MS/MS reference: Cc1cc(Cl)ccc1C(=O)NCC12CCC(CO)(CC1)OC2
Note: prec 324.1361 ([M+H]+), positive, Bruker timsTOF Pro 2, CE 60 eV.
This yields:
major [>30%]: 91.055; 125.016; 153.011
moderate [5-30%]: 77.039; 79.054; 89.039; 99.000
minor [<5%]: 81.070; 117.071
Ion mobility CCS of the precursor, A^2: 181.7
